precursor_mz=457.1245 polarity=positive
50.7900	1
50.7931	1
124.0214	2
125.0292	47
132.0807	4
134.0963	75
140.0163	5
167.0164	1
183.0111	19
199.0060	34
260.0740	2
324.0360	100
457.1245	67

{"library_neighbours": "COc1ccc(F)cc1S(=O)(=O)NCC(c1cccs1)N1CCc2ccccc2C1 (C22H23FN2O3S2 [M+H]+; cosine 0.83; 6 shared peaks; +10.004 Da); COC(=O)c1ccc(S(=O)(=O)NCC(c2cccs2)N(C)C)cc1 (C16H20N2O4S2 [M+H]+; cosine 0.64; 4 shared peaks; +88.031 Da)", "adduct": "[M+H]+", "neutral_mass": "456.1177", "formula": "C23H24N2O4S2", "groups": "tertiary amine; sulfonamide; benzene ring; thiophene", "smiles": "O=S(=O)(NCC(c1ccsc1)N1CCc2ccccc2C1)c1ccc2c(c1)OCCO2", "instrument": "Orbitrap ID-X", "collision_energy": "NCE 20%"}
